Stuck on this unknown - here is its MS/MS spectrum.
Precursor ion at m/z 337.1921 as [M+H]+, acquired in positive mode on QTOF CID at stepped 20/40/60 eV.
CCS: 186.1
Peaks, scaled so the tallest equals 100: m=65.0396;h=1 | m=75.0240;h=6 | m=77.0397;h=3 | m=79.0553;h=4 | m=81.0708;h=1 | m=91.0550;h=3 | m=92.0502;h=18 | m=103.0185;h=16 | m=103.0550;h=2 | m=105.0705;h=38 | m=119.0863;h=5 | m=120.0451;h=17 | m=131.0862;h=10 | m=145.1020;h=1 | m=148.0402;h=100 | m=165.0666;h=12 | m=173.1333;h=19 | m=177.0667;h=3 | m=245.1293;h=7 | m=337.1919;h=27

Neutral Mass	336.1838
Precursor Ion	C21H25N2O2+
Fragments	173.1333 C13H17+, 148.0402 C8H6NO2+, 120.0451 C7H6NO+, 105.0705 C8H9+, 92.0502 C6H6N+
Formula	C21H24N2O2
Rdbe	11
Groups	amide; benzene ring; piperidine
Smiles	O=C(c1cccc(C(N)=O)c1)N1CCCC(C)C1c1ccc(C)cc1
